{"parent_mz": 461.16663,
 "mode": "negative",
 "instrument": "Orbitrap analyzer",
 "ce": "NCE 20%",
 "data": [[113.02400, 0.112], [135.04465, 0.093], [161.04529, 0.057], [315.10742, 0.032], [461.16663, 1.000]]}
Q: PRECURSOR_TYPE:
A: [M-H]-
Q: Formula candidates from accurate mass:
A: C20H30O12 (+0.4 ppm), C10H27F5N10OS2 (+1.8 ppm), C19H33F3O5S2 (+3.8 ppm), C15H32Cl2N6O6 (-4.6 ppm); 130 CHNOPSFCl formulas within 5 ppm
Q: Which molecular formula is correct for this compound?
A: C20H30O12
Q: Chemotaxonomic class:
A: Organooxygen compounds
Q: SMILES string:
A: CC1OC(OC2C(O)C(CO)OC(OCCc3ccc(O)c(O)c3)C2O)C(O)C(O)C1O
Q: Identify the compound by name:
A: Verbasoside
Q: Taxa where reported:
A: Rehmannia glutinosa, Barleria strigosa and 4 more
